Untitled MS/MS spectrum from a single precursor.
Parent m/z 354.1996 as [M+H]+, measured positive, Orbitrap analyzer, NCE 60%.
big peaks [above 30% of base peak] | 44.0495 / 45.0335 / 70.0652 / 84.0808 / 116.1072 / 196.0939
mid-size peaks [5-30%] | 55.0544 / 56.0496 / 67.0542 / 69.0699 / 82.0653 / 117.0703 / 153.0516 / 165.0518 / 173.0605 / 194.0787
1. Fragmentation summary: 196.0939 C11H12F2N+, 194.0787 C11H10F2N+, 116.1072 C6H14NO+, 84.0808 C5H10N+, 70.0652 C4H8N+, 67.0542 C5H7+, 45.0335 C2H5O+, 44.0495 C2H6N+
2. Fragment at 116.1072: C6H14NO+
3. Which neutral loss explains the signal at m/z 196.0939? C7H14N2O2
4. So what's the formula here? C18H25F2N3O2
5. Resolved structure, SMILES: COCC1CCN(C(=O)NC2CCN(C)C2c2ccc(F)c(F)c2)C1
